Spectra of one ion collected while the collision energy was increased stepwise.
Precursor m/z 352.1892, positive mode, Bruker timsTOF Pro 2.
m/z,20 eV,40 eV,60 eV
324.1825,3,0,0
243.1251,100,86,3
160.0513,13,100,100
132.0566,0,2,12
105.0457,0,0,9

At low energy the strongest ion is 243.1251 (C13H15N4O+), but at high energy 160.0513 (C8H6N3O+) outgrows it.
adduct: [M+H]+
fragments: 243.1251 C13H15N4O+, 160.0513 C8H6N3O+, 132.0566 C7H6N3+
formula: C18H21N7O
smiles: c1nn2ccc(C)nc2c1C(=O)N1CCCC1Cn1cc(C2CC2)nn1
